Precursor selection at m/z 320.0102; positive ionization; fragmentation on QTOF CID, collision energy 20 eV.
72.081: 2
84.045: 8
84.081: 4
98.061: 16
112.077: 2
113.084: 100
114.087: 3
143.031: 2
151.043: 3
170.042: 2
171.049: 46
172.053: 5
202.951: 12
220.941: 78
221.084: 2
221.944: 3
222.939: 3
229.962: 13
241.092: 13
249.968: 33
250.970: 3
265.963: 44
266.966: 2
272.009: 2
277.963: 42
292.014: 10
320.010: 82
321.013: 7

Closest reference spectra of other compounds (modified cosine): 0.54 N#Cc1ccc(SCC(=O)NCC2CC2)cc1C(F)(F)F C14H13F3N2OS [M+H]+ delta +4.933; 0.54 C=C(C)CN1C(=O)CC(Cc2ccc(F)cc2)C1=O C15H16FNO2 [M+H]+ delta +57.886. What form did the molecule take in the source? [M+H]+. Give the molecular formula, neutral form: C12H12BrF2NO2. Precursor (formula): C12H13BrF2NO2+. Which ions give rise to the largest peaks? 277.963 C9H7BrF2NO2+; 265.963 C8H7BrF2NO2+; 220.941 C7H4BrF2O+; 171.049 C8H7F2NO+; 113.084 C6H11NO+. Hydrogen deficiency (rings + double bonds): 6. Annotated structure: O=C(COc1c(F)cc(F)cc1Br)NCC1CC1.
